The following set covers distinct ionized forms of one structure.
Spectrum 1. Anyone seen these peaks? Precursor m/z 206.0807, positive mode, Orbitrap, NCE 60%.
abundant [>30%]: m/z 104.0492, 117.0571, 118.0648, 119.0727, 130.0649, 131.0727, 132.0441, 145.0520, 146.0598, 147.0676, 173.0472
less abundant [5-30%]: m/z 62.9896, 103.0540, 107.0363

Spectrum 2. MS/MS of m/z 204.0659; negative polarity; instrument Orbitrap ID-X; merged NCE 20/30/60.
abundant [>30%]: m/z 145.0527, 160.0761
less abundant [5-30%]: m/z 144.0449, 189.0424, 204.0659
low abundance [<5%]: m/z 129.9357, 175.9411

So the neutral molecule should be 205.0734 from 206.0807 as [M+H]+, 205.0732 from 204.0659 as [M-H]-.
{"formula": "C11H11NO3", "fragments": "from the [M+H]+ precursor, 147.0676 C9H9NO+; 132.0441 C8H6NO+; 119.0727 C8H9N+; 118.0648 C8H8N+; 117.0571 C8H7N+", "smiles": "COc1ccc2[nH]c(C)c(C(=O)O)c2c1"}
